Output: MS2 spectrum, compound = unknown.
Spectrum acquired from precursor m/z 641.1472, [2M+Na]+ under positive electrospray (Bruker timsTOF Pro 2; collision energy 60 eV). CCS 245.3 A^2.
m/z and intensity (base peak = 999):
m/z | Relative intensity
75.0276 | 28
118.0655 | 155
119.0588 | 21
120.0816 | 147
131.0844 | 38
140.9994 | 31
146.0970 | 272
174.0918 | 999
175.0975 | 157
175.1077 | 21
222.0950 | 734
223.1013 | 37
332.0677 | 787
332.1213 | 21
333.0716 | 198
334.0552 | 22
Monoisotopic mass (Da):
309.0783
Give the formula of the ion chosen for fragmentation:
C26H30N6NaO8S2+
Interpreted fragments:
332.0677 C13H15N3NaO4S+; 140.9994 C6H5O2S+
m/z 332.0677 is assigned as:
C13H15N3NaO4S+
Formula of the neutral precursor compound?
C13H15N3O4S
Calculate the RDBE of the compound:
8
Moieties:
amide, methoxy, morpholine, thiophene
Annotated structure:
COc1csc(C(=O)N2CCOCC2c2nnc(C)o2)c1
